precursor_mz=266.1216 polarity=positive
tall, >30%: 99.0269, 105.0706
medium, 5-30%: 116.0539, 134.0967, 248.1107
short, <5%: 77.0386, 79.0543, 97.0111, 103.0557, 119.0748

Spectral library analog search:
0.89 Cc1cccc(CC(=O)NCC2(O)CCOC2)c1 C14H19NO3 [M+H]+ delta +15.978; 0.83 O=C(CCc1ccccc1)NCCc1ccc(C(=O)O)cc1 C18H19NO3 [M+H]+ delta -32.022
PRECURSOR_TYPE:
[M+H]+
From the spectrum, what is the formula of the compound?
C14H19NO2S
Annotated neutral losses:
H2O (water) to 248.1107
Best-matching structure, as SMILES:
Cc1ccc(CC(=O)NCC2(O)CCSC2)cc1
What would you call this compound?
N-[(3-hydroxythiolan-3-yl)methyl]-2-(4-methylphenyl)acetamide
Which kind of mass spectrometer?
Bruker timsTOF Pro 2
Which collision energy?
stepped 20/40/60 eV
CCS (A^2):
162.7
